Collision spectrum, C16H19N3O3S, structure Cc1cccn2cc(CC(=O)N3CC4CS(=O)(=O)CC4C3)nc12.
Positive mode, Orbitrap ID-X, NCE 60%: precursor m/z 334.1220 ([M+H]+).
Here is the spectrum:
# LARGE (over 30%)
145.0758 [C9H9N2+]
# MEDIUM (5 to 30%)
173.0710 [C10H9N2O+]	119.0601 [C7H7N2+]
